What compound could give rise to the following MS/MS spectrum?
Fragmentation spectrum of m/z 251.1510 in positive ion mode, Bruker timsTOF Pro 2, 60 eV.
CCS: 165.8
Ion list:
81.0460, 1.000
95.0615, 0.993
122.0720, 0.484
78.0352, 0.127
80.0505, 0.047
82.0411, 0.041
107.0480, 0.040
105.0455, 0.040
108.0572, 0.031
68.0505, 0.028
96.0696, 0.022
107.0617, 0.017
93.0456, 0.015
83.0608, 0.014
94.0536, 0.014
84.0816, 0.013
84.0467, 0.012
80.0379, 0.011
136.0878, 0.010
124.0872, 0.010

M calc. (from [M+H]+): 251.1510 - 1.0073 = 250.1437 Da
A 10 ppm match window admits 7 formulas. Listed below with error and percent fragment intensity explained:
C9H19FN4O3 -1.6 ppm, 98%
C12H18N4O2 +3.0 ppm, 100%
C10H23N2O3P -3.6 ppm, 91%
C11H23ClN2O2 -4.3 ppm, 19%
C7H19ClN8 +6.4 ppm, 4%
The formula C12H18N4O2 best accounts for the observed fragments, at +3.0 ppm and RDBE 6.
The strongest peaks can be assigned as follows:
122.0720 C6H8N3+, loss of C6H11NO2
108.0572 C5H6N3+, loss of C7H13NO2
105.0455 C6H5N2+, loss of C6H14N2O2
95.0615 C5H7N2+, loss of C7H12N2O2
80.0505 C5H6N+, loss of C7H13N3O2
78.0352 C5H4N+, loss of C7H15N3O2
In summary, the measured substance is C(=O)(NCC1CCCO1)c1cc(C)nc(NC)n1, of composition C12H18N4O2.
